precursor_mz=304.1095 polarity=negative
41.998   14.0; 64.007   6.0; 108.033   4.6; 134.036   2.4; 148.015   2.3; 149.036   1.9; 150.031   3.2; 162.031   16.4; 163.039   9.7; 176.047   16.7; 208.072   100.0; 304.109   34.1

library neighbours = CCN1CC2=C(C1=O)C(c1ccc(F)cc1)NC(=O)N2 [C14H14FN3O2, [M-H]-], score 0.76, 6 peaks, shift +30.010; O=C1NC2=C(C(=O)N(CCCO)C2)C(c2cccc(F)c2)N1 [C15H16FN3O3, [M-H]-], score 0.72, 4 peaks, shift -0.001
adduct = [M-H]-
candidate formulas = C12H21Cl2N5 (-2.0 ppm), C15H16FN3O3 (-2.6 ppm), C7H18ClF2N7O2 (-3.5 ppm), C8H16FN9OS (-4.8 ppm); 20 CHNOPSFCl formulas within 5 ppm
formula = C15H16FN3O3
fragments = 208.072 C9H10N3O3-; 176.047 C8H6N3O2-; 162.031 C7H4N3O2-
rdbe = 9
smiles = COCCN1CC2=C(C1=O)C(c1ccccc1F)NC(=O)N2
instrument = Orbitrap ID-X, MSn scans merged into one pseudo-MS2
collision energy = merged NCE 20/30/40/60
